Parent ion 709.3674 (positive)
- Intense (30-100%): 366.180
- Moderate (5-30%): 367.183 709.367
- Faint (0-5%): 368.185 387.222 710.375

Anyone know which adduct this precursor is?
[2M+Na]+
exact_mass_neutral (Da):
343.1896
Neutral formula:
C19H25N3O3
Which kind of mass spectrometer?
Bruker timsTOF Pro 2
Collision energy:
20 eV
Collision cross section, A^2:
273.9
